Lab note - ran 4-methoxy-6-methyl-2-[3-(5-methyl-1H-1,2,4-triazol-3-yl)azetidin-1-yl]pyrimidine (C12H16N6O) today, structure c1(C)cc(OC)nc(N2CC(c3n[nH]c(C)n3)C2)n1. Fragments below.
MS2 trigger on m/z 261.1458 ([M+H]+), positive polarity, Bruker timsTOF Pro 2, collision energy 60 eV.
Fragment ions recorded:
               m/z relative abundance         annotation
========================================================
           66.0350                  9
           69.0455                 33
           79.0299                  8            C4H3N2+
           81.0456                 13            C4H5N2+
           82.0294                  8
           83.0248                 68
           91.0295                  8            C5H3N2+
           93.0455                 36            C5H5N2+
           96.0450                 10
           98.0721                  9            C4H8N3+
          108.0326                 14
          110.0718                 51            C5H8N3+
          120.0565                 10            C6H6N3+
          123.0560                100           C6H7N2O+
          152.0828                 11          C7H10N3O+
          164.0822                  9          C8H10N3O+
